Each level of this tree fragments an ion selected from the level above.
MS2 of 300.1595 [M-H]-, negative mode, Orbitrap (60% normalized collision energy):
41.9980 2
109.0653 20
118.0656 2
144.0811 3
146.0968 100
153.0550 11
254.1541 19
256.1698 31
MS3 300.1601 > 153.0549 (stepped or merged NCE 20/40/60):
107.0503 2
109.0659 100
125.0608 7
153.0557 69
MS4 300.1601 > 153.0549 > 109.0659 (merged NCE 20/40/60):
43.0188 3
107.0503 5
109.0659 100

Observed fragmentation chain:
C18H22NO3- -(C10H13N)-> C8H9O3- -(CO2)-> C7H9O-
Identify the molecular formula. C18H23NO3
Proposed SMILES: O=C(O)C1CCCCC1C(=O)Nc1ccc2c(c1)CCCC2
